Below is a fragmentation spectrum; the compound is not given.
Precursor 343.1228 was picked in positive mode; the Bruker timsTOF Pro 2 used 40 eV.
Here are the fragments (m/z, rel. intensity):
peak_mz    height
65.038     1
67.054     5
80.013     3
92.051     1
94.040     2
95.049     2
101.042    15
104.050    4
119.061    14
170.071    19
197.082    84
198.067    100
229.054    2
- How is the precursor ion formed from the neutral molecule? [M+H]+
- Identify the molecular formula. C17H18N4O2S
- What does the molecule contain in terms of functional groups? carboxylic acid; thioether; benzene ring
- Please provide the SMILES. CCCCC(Sc1ccc2nnc(-c3ccccc3)n2n1)C(=O)O
